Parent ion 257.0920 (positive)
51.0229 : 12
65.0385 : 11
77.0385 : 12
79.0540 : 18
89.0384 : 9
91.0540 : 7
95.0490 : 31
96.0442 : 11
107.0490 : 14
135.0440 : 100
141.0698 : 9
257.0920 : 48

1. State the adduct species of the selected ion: [M+H]+
2. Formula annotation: C14H12N2O3
3. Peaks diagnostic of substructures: 91.0540 = benzyl/tropylium, 77.0385 = phenyl
4. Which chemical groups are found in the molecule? carboxylic acid, amide, benzene ring, pyridine
5. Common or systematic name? 3-{[(pyridin-2-yl)formamido]methyl}benzoic acid
6. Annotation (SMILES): c1(C(=O)NCc2cccc(C(=O)O)c2)ccccn1
7. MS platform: Orbitrap ID-X, MSn scans merged into one pseudo-MS2
8. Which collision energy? NCE 15/20/40/60 merged
